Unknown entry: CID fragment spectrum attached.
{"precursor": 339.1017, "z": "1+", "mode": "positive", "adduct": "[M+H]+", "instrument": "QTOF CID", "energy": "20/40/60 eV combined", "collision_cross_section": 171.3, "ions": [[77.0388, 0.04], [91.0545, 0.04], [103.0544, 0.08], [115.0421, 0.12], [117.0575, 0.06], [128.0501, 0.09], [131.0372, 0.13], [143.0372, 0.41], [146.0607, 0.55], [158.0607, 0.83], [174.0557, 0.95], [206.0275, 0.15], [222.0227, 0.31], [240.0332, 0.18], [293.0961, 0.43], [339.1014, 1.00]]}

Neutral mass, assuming [M+H]+: 339.1017 - 1.0073 = 338.0944 Da.
Accurate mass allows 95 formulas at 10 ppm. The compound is C15H18N2O5S (+2.3 ppm, 8 rings plus double bonds).
Interpretation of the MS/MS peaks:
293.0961 C14H17N2O3S+, loss of formic acid (or H2O + CO) (CH2O2)
222.0227 C10H8NO3S+, loss of C5H11NO2
206.0275 C10H8NO2S+, loss of C5H11NO3
158.0607 C10H8NO+, loss of C5H11NO4S
146.0607 C9H8NO+, loss of C6H11NO4S
128.0501 C9H6N+, loss of C6H13NO5S
115.0421 C8H5N+, loss of C7H14NO5S
Candidate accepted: COc1ccc(S(=O)(=O)NC(C(=O)O)C(C)C)c2ncccc12, C15H18N2O5S.
